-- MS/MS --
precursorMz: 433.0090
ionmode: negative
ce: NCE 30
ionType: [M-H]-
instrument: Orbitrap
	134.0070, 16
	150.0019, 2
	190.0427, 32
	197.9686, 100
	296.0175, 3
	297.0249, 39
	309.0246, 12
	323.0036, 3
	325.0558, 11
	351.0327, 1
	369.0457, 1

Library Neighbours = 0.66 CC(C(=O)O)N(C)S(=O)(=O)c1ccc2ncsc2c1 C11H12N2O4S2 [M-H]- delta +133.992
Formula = C19H15ClN2O4S2
Class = Organoheterocyclic compounds / Benzothiazoles
Smiles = O=C(O)CCCc1cc2cc(Cl)ccc2n1S(=O)(=O)c1ccc2ncsc2c1
Name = Lanifibranor
